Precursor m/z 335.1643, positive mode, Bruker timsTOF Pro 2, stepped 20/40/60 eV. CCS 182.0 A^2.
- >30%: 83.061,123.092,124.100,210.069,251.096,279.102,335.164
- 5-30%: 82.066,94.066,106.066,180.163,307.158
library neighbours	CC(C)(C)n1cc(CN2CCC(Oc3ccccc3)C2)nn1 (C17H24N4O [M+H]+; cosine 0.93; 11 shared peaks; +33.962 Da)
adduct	[M+H]+
candidate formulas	C17H23ClN4O (+2.9 ppm), C17H22F4O2 (+4.3 ppm), C12H23FN6O2S (-5.1 ppm); 47 CHNOPSFCl formulas within 10 ppm
formula	C17H23ClN4O
precursor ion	C17H24ClN4O+
fragments	279.102 C13H16ClN4O+, 210.069 C11H13ClNO+, 123.092 C7H11N2+
neutral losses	C4H8 (butene) to 279.102
smiles	CC(C)(C)n1cc(CN2CCC(Oc3ccccc3Cl)C2)nn1
